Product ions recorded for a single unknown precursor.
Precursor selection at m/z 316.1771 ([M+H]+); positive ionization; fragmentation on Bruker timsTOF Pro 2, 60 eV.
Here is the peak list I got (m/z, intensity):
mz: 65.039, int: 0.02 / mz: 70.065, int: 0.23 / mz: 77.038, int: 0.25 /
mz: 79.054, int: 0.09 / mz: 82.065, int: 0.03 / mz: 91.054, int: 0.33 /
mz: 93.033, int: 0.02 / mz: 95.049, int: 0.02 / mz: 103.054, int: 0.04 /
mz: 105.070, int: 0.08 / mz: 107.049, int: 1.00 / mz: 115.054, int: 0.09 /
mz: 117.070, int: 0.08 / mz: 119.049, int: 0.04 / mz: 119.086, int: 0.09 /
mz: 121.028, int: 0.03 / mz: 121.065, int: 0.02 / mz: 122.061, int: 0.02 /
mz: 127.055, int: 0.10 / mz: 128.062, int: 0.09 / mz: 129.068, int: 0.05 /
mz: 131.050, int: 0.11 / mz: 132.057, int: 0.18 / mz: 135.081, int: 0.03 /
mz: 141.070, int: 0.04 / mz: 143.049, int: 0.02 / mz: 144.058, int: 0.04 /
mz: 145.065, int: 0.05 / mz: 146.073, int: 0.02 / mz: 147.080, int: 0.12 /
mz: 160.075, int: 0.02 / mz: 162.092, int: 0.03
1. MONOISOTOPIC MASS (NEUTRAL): 315.1695
2. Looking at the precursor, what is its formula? C16H22N5O2+
3. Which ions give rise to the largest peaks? 107.049 C7H7O+; 91.054 C7H7+; 77.038 C6H5+
4. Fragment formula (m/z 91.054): C7H7+
5. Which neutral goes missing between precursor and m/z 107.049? C9H15N5O
6. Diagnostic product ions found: 91.054 = benzyl/tropylium; 77.038 = phenyl; 70.065 = pyrrolinium (proline/pyrrolidine immonium)
7. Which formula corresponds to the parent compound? C16H21N5O2
8. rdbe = 9
9. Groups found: amide; benzene ring; pyrrolidine
10. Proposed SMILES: CCOc1ccc(C2CCCN2C(=O)Cn2nnnc2C)cc1
11. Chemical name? 1-[2-(4-ethoxyphenyl)pyrrolidin-1-yl]-2-(5-methyl-1H-1,2,3,4-tetrazol-1-yl)ethan-1-one
